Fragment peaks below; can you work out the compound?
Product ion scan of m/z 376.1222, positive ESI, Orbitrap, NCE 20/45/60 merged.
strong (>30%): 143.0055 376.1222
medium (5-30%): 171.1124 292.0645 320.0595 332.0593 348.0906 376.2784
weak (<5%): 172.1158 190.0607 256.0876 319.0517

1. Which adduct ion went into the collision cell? [M+H]+
2. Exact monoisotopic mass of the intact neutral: 375.1150
3. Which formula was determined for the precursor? C19H20ClFN3O2+
4. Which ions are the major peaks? 348.0906 C17H16ClFN3O2+, 332.0593 C16H12ClFN3O2+, 320.0595 C15H12ClFN3O2+, 319.0517 C15H11ClFN3O2+, 292.0645 C14H12ClFN3O+, 143.0055 C7H5ClF+
5. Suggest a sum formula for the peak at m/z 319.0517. C15H11ClFN3O2+
6. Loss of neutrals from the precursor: C2H4 (ethylene) to 348.0906
7. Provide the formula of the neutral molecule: C19H19ClFN3O2
8. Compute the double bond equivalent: 11
9. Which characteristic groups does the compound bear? benzene ring; pyrimidine; aryl fluoride; aryl chloride
10. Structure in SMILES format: CCOc1cc2ncnc(NCc3c(F)cccc3Cl)c2cc1OCC
11. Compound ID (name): N-(2-chloro-6-fluorobenzyl)-6,7-diethoxyquinazolin-4-amine
